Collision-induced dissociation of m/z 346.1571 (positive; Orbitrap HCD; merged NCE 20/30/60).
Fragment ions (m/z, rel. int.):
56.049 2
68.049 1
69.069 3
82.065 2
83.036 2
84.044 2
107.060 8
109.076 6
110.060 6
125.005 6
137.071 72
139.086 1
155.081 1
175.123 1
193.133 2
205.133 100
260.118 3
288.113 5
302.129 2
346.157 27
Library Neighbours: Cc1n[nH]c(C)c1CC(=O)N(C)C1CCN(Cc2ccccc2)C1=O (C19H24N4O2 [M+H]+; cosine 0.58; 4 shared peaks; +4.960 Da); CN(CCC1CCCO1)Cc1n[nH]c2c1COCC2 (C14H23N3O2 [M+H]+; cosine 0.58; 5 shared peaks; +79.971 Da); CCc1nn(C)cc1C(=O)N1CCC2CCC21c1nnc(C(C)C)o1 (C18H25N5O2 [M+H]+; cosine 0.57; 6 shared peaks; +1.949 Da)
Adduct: [M+H]+
Formula: C18H23N3O2S
Fragments: 205.133 C12H17N2O+; 137.071 C7H9N2O+; 107.060 C6H7N2+
Groups: amide, thiophene, pyrazole
Smiles: Cc1csc(C(=O)NCc2nn(C3CCCC3)c3c2COCC3)c1
